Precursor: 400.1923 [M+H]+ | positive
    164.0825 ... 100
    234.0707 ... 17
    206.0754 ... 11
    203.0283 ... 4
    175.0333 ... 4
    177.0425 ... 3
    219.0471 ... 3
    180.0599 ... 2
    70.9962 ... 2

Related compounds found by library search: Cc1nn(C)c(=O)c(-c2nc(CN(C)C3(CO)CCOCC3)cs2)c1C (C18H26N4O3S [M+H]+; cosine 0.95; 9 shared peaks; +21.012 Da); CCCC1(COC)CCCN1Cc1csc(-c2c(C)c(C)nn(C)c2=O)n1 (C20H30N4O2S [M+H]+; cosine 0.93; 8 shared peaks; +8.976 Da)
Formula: C19H25N7OS
Identify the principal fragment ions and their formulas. 234.0707 C11H12N3OS+, 206.0754 C10H12N3S+, 203.0283 C10H7N2OS+
Putative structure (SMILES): s1cc(CN2CCCC(c3n[nH]c(C)n3)C2)nc1-c1c(C)c(C)nn(C)c1=O
MS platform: Bruker timsTOF Pro 2
CE: 60 eV
Collision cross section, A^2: 194.1
